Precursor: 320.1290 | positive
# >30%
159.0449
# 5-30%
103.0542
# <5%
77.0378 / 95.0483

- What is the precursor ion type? [M+H-H2O]+
- Possible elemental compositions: C14H25Cl2N3O2 (-0.3 ppm), C12H21ClFN5O3 (+1.8 ppm), C20H19NO4 (+2.6 ppm), C11H24N5O3PS (-4.3 ppm), C10H21Cl2N9 (+7.7 ppm); 56 CHNOPSFCl formulas within 10 ppm
- Formula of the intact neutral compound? C20H19NO4
- Can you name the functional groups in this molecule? carboxylic acid; amide; benzene ring; furan
- Putative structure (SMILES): N(CC(C)(C(=O)O)c1ccccc1)C(=O)c1oc2ccccc2c1C
- MS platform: Bruker timsTOF Pro 2
- Energy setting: 40 eV
- CCS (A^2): 172.1
